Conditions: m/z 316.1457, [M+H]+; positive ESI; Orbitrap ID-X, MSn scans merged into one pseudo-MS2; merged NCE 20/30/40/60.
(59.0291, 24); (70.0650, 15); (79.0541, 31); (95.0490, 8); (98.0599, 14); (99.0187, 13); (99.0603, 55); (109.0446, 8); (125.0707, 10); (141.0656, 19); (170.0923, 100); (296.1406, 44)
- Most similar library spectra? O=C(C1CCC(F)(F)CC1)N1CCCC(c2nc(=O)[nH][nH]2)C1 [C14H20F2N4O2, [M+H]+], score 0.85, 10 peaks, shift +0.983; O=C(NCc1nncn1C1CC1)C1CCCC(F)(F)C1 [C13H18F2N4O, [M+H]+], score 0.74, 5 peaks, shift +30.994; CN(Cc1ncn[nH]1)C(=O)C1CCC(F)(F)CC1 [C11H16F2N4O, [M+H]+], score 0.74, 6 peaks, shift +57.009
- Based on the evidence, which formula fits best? C14H19F2N3O3
- State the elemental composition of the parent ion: C14H20F2N3O3+
- Enter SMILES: O=C1NC(=O)C2(CCCN(C(=O)C3CCC(F)(F)CC3)C2)N1
